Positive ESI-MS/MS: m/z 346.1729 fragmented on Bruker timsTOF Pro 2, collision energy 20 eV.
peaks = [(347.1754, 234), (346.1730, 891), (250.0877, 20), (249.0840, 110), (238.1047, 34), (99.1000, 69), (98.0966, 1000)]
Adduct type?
[M+H]+
Calculate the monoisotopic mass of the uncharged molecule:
345.1653
Possible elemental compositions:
C13H29ClFN3O2S (+0.9 ppm), C19H21F2N3O (+1.0 ppm), C11H20FN9O3 (-4.9 ppm), C11H22F3N5O4 (+9.4 ppm); 45 CHNOPSFCl formulas within 10 ppm
Determine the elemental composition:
C19H21F2N3O
Can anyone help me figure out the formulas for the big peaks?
249.0840 C13H11F2N2O+; 238.1047 C13H14F2NO+; 98.0966 C6H12N+
Structural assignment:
C1CCNCCC1N(Cc1ccccn1)C(=O)c1ccc(F)c(F)c1
Assigned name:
N-(azepan-4-yl)-3,4-difluoro-N-[(pyridin-2-yl)methyl]benzamide
